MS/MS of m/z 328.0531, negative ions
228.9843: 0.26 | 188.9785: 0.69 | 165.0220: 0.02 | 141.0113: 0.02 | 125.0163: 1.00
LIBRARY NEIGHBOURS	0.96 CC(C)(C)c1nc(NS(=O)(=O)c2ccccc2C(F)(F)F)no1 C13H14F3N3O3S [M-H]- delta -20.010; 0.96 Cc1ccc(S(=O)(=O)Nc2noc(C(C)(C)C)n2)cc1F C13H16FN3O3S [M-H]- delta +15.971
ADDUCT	[M-H]-
CANDIDATE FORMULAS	C13H16ClN3O3S (+0.9 ppm), C10H14ClF2N3O5 (+4.2 ppm), C14H8F5N3O (+4.9 ppm), C10H11F4N3O5 (-9.4 ppm); 81 CHNOPSFCl formulas within 10 ppm
FORMULA	C13H16ClN3O3S
FRAGMENTS	188.9785 C7H6ClO2S-, 125.0163 C7H6Cl-
RDBE	7
SMILES	Cc1cc(Cl)ccc1S(=O)(=O)Nc1noc(C(C)(C)C)n1
NAME	N-(5-tert-butyl-1,2,4-oxadiazol-3-yl)-4-chloro-2-methylbenzene-1-sulfonamide
INSTRUMENT	Bruker timsTOF Pro 2
COLLISION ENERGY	40 eV
CCS	173.8
